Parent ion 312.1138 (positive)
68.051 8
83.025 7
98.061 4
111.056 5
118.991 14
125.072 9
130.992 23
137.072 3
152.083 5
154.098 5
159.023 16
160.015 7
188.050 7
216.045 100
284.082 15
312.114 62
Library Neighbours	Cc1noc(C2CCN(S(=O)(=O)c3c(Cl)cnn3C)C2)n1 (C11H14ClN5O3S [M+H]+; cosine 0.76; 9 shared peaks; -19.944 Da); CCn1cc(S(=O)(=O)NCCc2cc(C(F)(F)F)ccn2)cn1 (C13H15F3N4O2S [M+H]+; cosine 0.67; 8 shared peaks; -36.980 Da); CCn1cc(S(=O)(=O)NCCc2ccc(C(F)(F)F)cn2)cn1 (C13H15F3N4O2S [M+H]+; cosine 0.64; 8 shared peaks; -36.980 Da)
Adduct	[M+H]+
Formula	C12H17N5O3S
Smiles	CCn1nccc1S(=O)(=O)N1CCC(c2nc(C)no2)C1
Instrument	Bruker timsTOF Pro 2
Collision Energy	stepped 20/40/60 eV
